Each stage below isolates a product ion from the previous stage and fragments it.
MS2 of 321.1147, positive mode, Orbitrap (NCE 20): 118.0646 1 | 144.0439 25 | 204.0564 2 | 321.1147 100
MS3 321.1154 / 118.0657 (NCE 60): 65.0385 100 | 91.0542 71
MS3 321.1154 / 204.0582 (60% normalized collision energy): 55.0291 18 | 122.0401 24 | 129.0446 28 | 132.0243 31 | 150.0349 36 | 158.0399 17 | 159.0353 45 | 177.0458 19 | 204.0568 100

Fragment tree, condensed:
C18H14FN4O+, minus C10H6FN3O gives C8H8N+
C18H14FN4O+, minus C8H7N gives C10H7FN3O+
ADDUCT: [M+H]+
FORMULA: C18H13FN4O
SMILES: [nH]1ncc(NC(=O)c2cccc(C#N)c2C)c1-c1ccccc1F
